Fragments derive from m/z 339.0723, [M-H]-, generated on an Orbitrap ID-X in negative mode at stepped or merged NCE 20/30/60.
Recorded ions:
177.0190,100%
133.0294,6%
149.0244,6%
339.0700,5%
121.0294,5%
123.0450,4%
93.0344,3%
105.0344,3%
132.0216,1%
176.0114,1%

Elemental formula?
C15H16O9
Q: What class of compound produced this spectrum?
Coumarin glycosides
Translate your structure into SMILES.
O=c1ccc2ccc(O)c(OC3OC(CO)C(O)C(O)C3O)c2o1
Any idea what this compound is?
Daphnetin-8-glucoside
Most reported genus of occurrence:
Daphne
